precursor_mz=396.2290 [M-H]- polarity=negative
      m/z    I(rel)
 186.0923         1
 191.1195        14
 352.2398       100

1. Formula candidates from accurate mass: C13H29F2N9O3 (+0.3 ppm), C23H31N3O3 (-0.7 ppm), C15H33ClFN7O2 (-1.4 ppm), C17H37Cl2N5O (-3.1 ppm); 49 CHNOPSFCl formulas within 10 ppm
2. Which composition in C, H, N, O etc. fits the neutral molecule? C23H31N3O3
3. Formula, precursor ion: C23H30N3O3-
4. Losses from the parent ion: CO2 (carbon dioxide) to 352.2398
5. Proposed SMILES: Cc1nn(CC(C)C)c(C)c1CC(=O)N1CCC(C(=O)O)(c2ccccc2)CC1
6. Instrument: Bruker timsTOF Pro 2
7. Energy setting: 20 eV
8. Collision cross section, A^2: 202.5
